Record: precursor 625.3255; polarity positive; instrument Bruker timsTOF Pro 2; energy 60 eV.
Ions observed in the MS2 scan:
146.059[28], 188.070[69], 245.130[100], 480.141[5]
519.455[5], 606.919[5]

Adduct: [2M+H]+
Formula: C17H20N4O2
Precursor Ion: C34H41N8O4+
Groups: amide; benzene ring; imidazole
Smiles: CC(=O)N1CCc2cc(C(=O)NCCCn3ccnc3)ccc21
